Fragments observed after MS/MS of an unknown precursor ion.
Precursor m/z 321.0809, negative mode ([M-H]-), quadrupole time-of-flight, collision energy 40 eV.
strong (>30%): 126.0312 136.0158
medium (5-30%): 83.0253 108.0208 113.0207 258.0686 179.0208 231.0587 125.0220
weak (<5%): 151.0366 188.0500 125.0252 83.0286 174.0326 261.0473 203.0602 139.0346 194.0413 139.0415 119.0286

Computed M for [M-H]-: 321.0809 + 1.0073 = 322.0882
Of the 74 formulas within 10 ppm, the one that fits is C14H12F2N4O3 (+1.3 ppm, RDBE 10).
Top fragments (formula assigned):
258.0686 C13H9FN3O2-, loss of CH2FNO
179.0208 C6H3N4O3-, loss of C8H8F2
151.0366 C9H5F2-, loss of C5H6N4O3
136.0158 C5H2N3O2-, loss of C9H9F2NO
126.0312 C4H4N3O2-, loss of C10H7F2NO
125.0220 C7H3F2-, loss of C7H8N4O3
113.0207 C6H3F2-, loss of C8H8N4O3
108.0208 C4H2N3O-, loss of C10H9F2NO2
83.0253 C3H3N2O-, loss of C11H8F2N2O2
Matched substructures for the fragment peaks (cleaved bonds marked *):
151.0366 *CCc1c(F)ccc(F)c1C*
126.0312 *c1[nH]c(=O)[nH]c(=O)c1N
113.0207 *c1c(F)ccc(F)c1*
Here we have 5-amino-6-(5,8-difluoro-1,2,3,4-tetrahydroisoquinoline-2-carbonyl)-1,2,3,4-tetrahydropyrimidine-2,4-dione, C14H12F2N4O3, whose SMILES is Nc1c(C(=O)N2CCc3c(F)ccc(F)c3C2)[nH]c(=O)[nH]c1=O.
